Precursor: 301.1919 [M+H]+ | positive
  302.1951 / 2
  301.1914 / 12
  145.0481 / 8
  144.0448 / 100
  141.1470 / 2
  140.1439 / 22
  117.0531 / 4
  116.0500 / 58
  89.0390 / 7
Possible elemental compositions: C18H24N2O2 (+2.8 ppm), C17H29ClO2 (-3.3 ppm), C12H26F2N2O4 (-4.8 ppm); 17 CHNOPSFCl formulas within 10 ppm. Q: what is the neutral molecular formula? C18H24N2O2. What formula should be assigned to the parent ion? C18H25N2O2+. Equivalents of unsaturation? 8. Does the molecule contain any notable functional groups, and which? amide; alcohol; benzene ring; indole. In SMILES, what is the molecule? O=C(NCC1(CCO)CCCCC1)c1ccc2cc[nH]c2c1. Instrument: Bruker timsTOF Pro 2. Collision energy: 20/40/60 eV combined.
